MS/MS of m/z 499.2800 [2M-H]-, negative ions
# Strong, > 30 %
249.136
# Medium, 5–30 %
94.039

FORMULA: C12H18N4O2
FRAGMENTS: 249.136 C12H17N4O2-
GROUPS: urea, morpholine
SMILES: CC1N(C(=O)Nc2ccnnc2)CCOC1(C)C
INSTRUMENT: Bruker timsTOF Pro 2
COLLISION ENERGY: 40 eV
CCS: 218.5
